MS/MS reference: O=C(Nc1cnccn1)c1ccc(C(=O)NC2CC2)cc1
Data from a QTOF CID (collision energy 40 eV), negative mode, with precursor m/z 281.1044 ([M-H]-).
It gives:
**above 30% of base peak** 160.077 197.059
**5-30%** 92.026 95.024 120.020 132.044 281.104
**below 5%** 119.038 131.040 133.066 144.047 198.068
